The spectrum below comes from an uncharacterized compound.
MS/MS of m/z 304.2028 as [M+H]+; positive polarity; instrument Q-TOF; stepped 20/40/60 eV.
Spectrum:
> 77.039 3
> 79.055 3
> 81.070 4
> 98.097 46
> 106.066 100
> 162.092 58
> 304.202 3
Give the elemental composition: C17H25N3O2. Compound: 4-{[(1-aminocyclohexyl)formamido]methyl}-N-ethylbenzamide. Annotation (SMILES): O=C(NCc1ccc(C(=O)NCC)cc1)C1(N)CCCCC1.
